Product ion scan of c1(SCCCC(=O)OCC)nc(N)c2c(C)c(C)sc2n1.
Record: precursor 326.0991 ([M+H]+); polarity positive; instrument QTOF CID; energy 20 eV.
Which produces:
(87.045, 9) [C4H7O2+], (115.076, 16) [C6H11O2+], (212.032, 16) [C8H10N3S2+], (240.063, 15) [C10H14N3S2+], (280.058, 51) [C12H14N3OS2+], (326.100, 100) [C14H20N3O2S2+]
Collision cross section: 173.8
